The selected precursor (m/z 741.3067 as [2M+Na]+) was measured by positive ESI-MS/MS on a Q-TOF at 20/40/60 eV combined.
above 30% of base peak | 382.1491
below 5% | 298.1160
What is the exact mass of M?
359.1594
Best-fit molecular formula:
C17H21N5O4
Give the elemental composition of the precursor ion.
C34H42N10NaO8+
Top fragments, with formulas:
382.1491 C17H21N5NaO4+
